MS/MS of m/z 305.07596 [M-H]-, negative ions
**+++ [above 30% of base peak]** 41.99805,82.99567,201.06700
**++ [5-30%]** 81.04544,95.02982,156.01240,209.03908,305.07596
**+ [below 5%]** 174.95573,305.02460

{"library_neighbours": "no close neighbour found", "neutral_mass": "306.0838", "formula": "C15H15FN2O2S", "fragments": "209.03908 C9H9N2O2S-; 201.06700 C11H9N2O2-; 95.02982 C6H4F-; 82.99567 C4H3S-; 81.04544 C4H5N2-; 41.99805 CNO-", "groups": "amide; benzene ring; thiophene; aryl fluoride", "smiles": "c1ccsc1C(=O)NCCCNC(=O)c1ccccc1F", "instrument": "Orbitrap ID-X", "collision_energy": "30% (normalized)"}
